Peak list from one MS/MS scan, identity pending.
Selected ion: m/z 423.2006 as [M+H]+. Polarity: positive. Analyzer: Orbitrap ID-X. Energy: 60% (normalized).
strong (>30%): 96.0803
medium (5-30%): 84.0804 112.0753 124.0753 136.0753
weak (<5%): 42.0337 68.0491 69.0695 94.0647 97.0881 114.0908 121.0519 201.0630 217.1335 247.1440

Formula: C21H25F3N4O2
Smiles: COc1ccccc1NC(=O)CN1CCCC(N(C)c2ncccc2C(F)(F)F)C1
Name: N-(2-methoxyphenyl)-2-(3-{methyl[3-(trifluoromethyl)pyridin-2-yl]amino}piperidin-1-yl)acetamide
